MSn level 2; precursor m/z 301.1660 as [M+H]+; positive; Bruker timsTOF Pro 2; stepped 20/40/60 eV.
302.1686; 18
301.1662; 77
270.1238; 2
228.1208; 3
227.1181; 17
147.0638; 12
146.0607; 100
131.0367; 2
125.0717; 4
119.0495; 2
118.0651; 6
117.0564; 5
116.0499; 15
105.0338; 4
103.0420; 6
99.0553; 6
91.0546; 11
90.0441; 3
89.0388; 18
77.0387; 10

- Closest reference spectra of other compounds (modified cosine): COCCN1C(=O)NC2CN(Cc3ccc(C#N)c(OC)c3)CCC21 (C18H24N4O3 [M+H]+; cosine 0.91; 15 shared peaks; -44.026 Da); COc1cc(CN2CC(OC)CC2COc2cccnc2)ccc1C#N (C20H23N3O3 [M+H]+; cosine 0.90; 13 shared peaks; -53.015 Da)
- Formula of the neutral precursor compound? C16H20N4O2
- Identify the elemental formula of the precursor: C16H21N4O2+
- Anything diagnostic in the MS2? 91.0546 = benzyl/tropylium, 77.0387 = phenyl
- Known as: 4-{[(3aR,7aS)-1-methyl-2-oxo-octahydro-1H-imidazo[4,5-c]pyridin-5-yl]methyl}-2-methoxybenzonitrile
- Compound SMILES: C1CN(Cc2ccc(C#N)c(OC)c2)CC2NC(=O)N(C)C12
